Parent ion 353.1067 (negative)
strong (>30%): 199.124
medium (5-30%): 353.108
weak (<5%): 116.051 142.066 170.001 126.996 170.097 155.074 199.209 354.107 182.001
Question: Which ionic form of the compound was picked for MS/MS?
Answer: [M-H]-
Question: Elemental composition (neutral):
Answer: C20H19ClN2O2
Question: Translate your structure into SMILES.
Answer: Clc1ccc(O)c(C(=O)N2CCC(c3c[nH]c4ccccc34)CC2)c1
Question: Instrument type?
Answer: Bruker timsTOF Pro 2
Question: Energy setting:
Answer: 40 eV
Question: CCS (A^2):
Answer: 190.1
